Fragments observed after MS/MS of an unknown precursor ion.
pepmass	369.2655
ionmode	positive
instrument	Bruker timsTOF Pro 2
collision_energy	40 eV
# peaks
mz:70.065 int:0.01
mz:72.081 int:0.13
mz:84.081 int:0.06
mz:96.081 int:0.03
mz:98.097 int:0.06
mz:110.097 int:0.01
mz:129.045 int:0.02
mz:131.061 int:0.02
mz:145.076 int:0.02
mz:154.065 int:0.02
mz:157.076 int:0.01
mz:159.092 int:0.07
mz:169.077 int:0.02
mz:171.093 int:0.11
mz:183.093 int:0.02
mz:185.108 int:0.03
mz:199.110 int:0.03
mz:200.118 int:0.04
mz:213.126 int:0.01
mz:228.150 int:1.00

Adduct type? [M+H]+
Top-ranked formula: C22H32N4O
Resolved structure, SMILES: CC1CCC(NC(=O)C(C)N2CCCN(c3ccccc3C#N)CC2)CC1
